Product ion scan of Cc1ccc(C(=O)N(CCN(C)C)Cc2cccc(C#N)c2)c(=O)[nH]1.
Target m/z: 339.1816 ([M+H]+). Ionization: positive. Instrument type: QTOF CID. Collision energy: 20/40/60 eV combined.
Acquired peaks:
strong (>30%): 294.1254 116.0499
medium (5-30%): 339.1822 136.0402 89.0389
weak (<5%): 122.0604 108.0449 72.0813
